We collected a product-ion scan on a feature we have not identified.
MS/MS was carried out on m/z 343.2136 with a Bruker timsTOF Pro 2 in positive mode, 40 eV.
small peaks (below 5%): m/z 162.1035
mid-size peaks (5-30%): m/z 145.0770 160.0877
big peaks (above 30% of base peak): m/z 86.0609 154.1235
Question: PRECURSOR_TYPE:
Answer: [M+H]+
Question: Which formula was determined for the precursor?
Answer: C19H27N4O2+
Question: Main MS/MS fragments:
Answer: 160.0877 C9H10N3+; 154.1235 C9H16NO+; 145.0770 C9H9N2+; 86.0609 C4H8NO+
Question: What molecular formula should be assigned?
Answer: C19H26N4O2
Question: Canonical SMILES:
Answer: N1(CC2CCC2)CCOCC1C(=O)NCc1nc2cc(C)ccc2[nH]1
